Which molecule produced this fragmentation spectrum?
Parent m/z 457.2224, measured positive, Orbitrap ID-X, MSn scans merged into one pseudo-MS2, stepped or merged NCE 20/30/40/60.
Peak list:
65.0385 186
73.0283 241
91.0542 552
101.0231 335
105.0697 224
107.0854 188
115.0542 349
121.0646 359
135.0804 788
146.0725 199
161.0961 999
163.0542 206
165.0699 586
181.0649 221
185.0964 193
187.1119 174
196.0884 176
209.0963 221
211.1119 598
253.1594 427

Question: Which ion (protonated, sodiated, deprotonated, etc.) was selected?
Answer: [M+H-H2O]+
Question: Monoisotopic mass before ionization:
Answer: 474.2254
Question: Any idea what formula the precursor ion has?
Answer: C26H33O7+
Question: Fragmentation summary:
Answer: 253.1594 C18H21O+, 211.1119 C15H15O+, 165.0699 C13H9+, 161.0961 C11H13O+, 135.0804 C9H11O+, 121.0646 C8H9O+, 115.0542 C9H7+, 91.0542 C7H7+
Question: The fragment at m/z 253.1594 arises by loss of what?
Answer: C8H12O6
Question: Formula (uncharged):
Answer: C26H34O8
Question: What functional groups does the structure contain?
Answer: carboxylic acid; ester; ketone; alcohol; steroid-type tetracycle
Question: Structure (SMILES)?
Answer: CC1CC2C(C(O)CC3(C)C2CCC3(O)C(=O)COC(=O)CCC(=O)O)C2(C)C=CC(=O)C=C12
Question: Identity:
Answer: Methylprednisolone hemisuccinate
